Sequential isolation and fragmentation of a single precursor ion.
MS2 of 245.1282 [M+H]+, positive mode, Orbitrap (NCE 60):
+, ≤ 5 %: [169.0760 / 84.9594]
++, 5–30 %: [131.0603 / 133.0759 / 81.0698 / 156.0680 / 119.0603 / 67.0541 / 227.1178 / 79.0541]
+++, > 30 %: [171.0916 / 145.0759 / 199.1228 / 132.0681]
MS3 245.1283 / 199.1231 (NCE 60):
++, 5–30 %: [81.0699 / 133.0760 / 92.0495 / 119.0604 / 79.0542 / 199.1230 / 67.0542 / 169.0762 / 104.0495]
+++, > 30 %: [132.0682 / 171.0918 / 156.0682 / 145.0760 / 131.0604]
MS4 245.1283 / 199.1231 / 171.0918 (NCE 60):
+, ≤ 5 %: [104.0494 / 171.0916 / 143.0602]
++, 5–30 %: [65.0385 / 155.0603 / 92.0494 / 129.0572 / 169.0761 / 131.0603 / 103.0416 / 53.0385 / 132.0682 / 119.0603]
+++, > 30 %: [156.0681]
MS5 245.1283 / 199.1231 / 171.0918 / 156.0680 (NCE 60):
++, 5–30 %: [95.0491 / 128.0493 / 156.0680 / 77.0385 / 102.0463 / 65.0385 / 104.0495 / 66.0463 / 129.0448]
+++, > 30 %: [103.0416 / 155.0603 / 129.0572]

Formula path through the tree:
C14H17N2O2+, minus CH2O2 gives C13H15N2+, minus C2H4 gives C11H11N2+, minus CH3 gives C10H8N2+
- Molecular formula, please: C14H16N2O2
- Predicted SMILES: C1(c2nc3ccccc3[nH]2)CCCCC1C(=O)O
